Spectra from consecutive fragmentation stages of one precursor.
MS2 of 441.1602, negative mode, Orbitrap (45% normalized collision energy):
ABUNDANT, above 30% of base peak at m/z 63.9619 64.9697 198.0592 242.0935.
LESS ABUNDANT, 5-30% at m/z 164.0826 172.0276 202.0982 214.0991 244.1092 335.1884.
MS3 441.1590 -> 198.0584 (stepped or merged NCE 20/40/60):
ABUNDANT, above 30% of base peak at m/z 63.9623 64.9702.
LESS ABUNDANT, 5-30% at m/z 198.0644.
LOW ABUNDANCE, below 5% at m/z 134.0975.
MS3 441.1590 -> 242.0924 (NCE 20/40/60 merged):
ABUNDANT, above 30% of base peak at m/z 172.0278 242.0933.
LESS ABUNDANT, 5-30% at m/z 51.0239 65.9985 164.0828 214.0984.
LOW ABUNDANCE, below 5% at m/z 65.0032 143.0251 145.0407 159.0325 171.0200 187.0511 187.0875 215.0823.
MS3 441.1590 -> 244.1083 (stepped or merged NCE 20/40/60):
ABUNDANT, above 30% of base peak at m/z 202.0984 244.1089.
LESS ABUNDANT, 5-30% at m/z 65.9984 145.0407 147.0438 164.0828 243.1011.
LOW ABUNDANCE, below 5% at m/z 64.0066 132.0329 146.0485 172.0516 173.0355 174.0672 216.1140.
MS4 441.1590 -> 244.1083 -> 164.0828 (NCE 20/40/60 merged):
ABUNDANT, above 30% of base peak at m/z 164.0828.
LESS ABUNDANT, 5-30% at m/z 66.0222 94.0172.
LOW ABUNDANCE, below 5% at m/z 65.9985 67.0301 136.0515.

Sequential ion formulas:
C22H25N4O4S- -(C13H13N3O2)-> C9H12NO2S-
C22H25N4O4S- -(C9H13NO2S)-> C13H12N3O2-
C22H25N4O4S- -(C9H11NO2S)-> C13H14N3O2- -(C5H4O)-> C8H10N3O-
Adduct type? [M-H]-. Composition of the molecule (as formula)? C22H26N4O4S. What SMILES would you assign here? Cc1oc(-c2[nH]ncc2C(=O)N2CCCC2)cc1S(=O)(=O)NCCCc1ccccc1. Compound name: 2-METHYL-N-(3-PHENYLPROPYL)-5-[4-(PYRROLIDINE-1-CARBONYL)-1H-PYRAZOL-5-YL]FURAN-3-SULFONAMIDE.
